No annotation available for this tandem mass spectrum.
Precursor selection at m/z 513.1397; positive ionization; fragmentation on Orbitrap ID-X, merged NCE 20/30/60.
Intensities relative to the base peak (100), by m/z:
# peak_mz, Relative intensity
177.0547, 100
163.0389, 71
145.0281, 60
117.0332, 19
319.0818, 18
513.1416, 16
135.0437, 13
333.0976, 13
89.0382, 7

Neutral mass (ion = [M+H-H2O]+): 513.1397 + 17.0033 = 530.1430 Da.
Got 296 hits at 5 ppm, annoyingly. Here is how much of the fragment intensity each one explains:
C22H23ClN8O6 +0.2 ppm, 100%
C19H26N6O10S -0.2 ppm, 100%
C27H30O7S2 -0.6 ppm, 100%
C26H26O12 +1.1 ppm, 100%
Parsimony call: C26H26O12 (+1.1 ppm, RDBE 14) beats C27H30O7S2, which covers the fragments equally but needs more heteroatom kinds.
MS2 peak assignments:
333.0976 C17H17O7+, loss of C9H8O4
319.0818 C16H15O7+, loss of C10H10O4
177.0547 C10H9O3+, loss of C16H16O8; feruloyl acylium
163.0389 C9H7O3+, loss of C17H18O8; caffeoyl acylium
145.0281 C9H5O2+, loss of C17H20O9
135.0437 C8H7O2+, loss of C18H18O9
117.0332 C8H5O+, loss of C18H20O10
Observed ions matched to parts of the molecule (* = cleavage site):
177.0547 *C(=O)C=Cc1ccc(O)c(OC)c1
163.0389 *C(=O)C=Cc1ccc(O)c(O)c1
135.0437 *C=Cc1ccc(O)c(O)c1
Name: 4-Caffeoyl-5-feruloylquinic acid; Formula: C26H26O12; SMILES: c1cc(O)c(O)cc1C=CC(=O)OC1C(O)CC(O)(C(=O)O)CC1OC(=O)C=Cc1ccc(O)c(OC)c1
Assigned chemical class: Organic oxygen compounds > Organooxygen compounds
Organism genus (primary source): Coffea
